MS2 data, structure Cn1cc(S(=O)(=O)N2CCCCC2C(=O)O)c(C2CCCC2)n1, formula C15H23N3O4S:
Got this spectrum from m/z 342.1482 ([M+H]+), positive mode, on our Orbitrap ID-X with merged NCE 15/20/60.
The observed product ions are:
55.018 (7), 56.049 (4), 82.065 (5), 83.060 (8), 84.081 (35), 109.076 (55), 120.068 (4), 133.076 (5), 136.022 (5), 141.048 (12), 145.007 (18), 148.021 (7), 151.032 (10), 153.048 (5), 164.038 (5), 177.048 (7), 213.069 (7), 296.143 (22), 342.148 (100)
